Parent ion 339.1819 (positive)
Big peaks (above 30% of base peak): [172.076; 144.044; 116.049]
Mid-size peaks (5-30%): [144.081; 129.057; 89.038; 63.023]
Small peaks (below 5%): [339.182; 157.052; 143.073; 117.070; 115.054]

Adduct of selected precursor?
[M+H]+
Possible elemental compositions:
C12H22N10S (-1.0 ppm), C19H22N4O2 (+1.0 ppm), C15H27FO7 (+1.6 ppm), C16H23FN4O3 (-2.4 ppm), C14H23ClN8 (+3.6 ppm); 21 CHNOPSFCl formulas within 5 ppm
Elemental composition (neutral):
C19H22N4O2
Structure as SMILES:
N1(C(=O)c2cn(CC)c3ccccc23)CCCC(c2nc(C)no2)C1
Instrument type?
Orbitrap ID-X, MSn scans merged into one pseudo-MS2
Which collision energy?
NCE 15/20/30/40/60 merged
